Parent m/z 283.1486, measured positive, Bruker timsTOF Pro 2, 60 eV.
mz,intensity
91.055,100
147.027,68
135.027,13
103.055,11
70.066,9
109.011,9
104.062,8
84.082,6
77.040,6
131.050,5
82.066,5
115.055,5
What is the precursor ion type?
[M+H]+
Identify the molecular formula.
C14H22N2O2S
Identify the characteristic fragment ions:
91.055 = benzyl/tropylium; 77.040 = phenyl; 70.066 = pyrrolinium (proline/pyrrolidine immonium)
Compound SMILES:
CC(C)c1ccccc1S(=O)(=O)N1CCCC1CN
